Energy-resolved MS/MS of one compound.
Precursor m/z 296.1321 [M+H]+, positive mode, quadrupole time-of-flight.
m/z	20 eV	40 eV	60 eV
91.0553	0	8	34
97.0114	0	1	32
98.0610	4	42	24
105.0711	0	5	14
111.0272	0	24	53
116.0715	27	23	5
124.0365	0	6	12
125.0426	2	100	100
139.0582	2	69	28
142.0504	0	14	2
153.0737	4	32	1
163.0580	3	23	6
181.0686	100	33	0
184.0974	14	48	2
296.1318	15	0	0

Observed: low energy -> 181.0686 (C10H13OS+) base peak; high energy -> 125.0426 (C7H9S+) base peak.
FORMULA	C15H21NO3S
NAME	1-[4-(2,5-dimethylthiophen-3-yl)butanoyl]pyrrolidine-3-carboxylic acid
SMILES	Cc1cc(CCCC(=O)N2CCC(C(=O)O)C2)c(C)s1
